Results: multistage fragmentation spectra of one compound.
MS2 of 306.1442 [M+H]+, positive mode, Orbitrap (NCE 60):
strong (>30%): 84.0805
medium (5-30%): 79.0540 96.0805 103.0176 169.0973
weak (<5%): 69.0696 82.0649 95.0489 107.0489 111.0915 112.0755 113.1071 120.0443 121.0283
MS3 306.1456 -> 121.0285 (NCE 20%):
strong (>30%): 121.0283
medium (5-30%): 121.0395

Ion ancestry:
C15H20N3O4+ -(C8H15N3O2)-> C7H5O2+
What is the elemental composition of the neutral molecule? C15H19N3O4
What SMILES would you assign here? CC1CCNC(=O)C1NC(=O)COc1ccc(C(N)=O)cc1
